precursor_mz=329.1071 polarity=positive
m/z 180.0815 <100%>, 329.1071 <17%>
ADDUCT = [M+H]+
CANDIDATE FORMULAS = C16H16N4O2S (+1.3 ppm), C14H18FN2O4P (+3.1 ppm), C17H17N2O3P (+6.5 ppm), C14H26Cl2O2S (-9.9 ppm); 73 CHNOPSFCl formulas within 10 ppm
FORMULA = C16H16N4O2S
PRECURSOR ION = C16H17N4O2S+
SMILES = O=S(=O)(NCc1cn(-c2cccc3ccccc23)nn1)C1CC1
NAME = N-{[1-(naphthalen-1-yl)-1H-1,2,3-triazol-4-yl]methyl}cyclopropanesulfonamide
INSTRUMENT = Bruker timsTOF Pro 2
COLLISION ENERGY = 20 eV
CCS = 178.7
